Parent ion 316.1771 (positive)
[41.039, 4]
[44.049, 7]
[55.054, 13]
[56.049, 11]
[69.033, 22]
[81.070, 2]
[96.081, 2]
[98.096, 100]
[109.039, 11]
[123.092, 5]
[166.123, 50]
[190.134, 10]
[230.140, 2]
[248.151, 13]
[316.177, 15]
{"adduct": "[M+H]+", "candidate_formulas": "C16H21N5O2 (+0.9 ppm), C11H22ClN9 (+3.7 ppm), C15H26ClN3O2 (-4.9 ppm); 11 CHNOPSFCl formulas within 5 ppm", "formula": "C16H21N5O2", "fragments": "166.123 C10H16NO+; 98.096 C6H12N+; 69.033 C4H5O+", "rdbe": "9", "smiles": "n1cc(-c2nc(C3CCCCCN3C(=O)C3CC3)no2)cn1C", "instrument": "Orbitrap ID-X, MSn scans merged into one pseudo-MS2", "collision_energy": "merged NCE 15/20/30/40/60"}
